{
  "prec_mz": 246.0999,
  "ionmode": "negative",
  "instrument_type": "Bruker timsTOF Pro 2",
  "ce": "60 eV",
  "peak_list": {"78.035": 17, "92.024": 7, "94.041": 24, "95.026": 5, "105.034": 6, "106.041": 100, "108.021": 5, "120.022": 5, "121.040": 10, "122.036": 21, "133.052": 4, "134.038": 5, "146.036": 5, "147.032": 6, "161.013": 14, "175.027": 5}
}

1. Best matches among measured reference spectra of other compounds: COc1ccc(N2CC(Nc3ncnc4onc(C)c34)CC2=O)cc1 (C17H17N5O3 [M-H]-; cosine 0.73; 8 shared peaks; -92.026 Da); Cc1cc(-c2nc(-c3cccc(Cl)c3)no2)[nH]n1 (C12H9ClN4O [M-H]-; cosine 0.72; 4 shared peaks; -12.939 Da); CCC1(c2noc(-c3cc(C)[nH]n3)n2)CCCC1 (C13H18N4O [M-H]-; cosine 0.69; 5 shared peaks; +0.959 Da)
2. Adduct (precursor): [M-H]-
3. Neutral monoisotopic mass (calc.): 247.1069
4. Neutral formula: C11H13N5O2
5. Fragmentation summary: 175.027 C7H3N4O2-; 147.032 C6H3N4O-; 146.036 C7H4N3O-; 122.036 C5H4N3O-; 106.041 C5H4N3-; 94.041 C4H4N3-; 92.024 C4H2N3-; 78.035 C5H4N-
6. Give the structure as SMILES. Cc1noc2ncnc(N(CC(N)=O)C3CC3)c12
